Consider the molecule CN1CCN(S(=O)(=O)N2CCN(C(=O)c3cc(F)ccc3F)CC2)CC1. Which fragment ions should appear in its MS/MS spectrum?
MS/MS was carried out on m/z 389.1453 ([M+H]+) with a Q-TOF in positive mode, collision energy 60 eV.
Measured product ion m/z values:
major (>30%): [97.0769 [C5H9N2+]; 99.0925 [C5H11N2+]]
moderate (5-30%): [70.0659 [C4H8N+]; 72.0816 [C4H10N+]; 84.0691 [C4H8N2+]; 141.0153 [C7H3F2O+]; 163.0544]
minor (<5%): [82.0533 [C4H6N2+]; 83.0610 [C4H7N2+]; 113.0203 [C6H3F2+]]
